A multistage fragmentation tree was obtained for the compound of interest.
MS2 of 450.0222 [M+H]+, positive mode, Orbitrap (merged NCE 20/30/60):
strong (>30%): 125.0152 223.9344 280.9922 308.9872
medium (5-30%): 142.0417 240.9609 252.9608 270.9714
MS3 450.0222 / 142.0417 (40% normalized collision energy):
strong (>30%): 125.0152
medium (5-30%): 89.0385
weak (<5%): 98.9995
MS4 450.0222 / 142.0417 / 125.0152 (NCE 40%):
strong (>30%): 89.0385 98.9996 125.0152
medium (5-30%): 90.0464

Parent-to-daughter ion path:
C19H18BrClN3O3+, minus C12H9BrN2O3 gives C7H9ClN+, minus H3N gives C7H6Cl+
1. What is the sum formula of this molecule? C19H17BrClN3O3
2. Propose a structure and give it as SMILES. O=C(CCCn1c(=O)[nH]c2ccc(Br)cc2c1=O)NCc1cccc(Cl)c1
